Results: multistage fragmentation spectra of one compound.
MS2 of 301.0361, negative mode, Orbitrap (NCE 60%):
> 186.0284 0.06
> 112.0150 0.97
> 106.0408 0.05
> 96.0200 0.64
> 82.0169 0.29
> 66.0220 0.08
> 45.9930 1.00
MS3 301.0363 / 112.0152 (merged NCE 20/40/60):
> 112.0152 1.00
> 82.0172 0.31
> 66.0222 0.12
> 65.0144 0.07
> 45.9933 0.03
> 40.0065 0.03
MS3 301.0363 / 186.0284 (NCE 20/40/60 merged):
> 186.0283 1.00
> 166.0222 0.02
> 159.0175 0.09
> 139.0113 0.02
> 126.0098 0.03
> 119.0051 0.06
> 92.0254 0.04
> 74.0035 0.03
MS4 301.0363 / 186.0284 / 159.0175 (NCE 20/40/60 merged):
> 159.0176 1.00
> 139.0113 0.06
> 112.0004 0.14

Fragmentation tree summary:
C8H6F5N4O3-, minus C5H4F5NO gives C3H2N3O2-
Question: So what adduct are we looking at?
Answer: [M-H]-
Question: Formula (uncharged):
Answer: C8H7F5N4O3
Question: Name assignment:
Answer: EF-5
Question: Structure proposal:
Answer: O=C(Cn1ccnc1[N+](=O)[O-])NCC(F)(F)C(F)(F)F
